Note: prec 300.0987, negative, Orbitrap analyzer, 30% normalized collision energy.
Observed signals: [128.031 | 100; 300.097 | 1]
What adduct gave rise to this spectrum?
[M-H]-
What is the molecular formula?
C13H17F2N3OS
Can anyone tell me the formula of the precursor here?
C13H16F2N3OS-
Substructure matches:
tertiary amine; aniline nitrogen; benzene ring; morpholine; aryl fluoride
Tentative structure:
Fc1cc(F)cc(NC(=S)NCCN2CCOCC2)c1
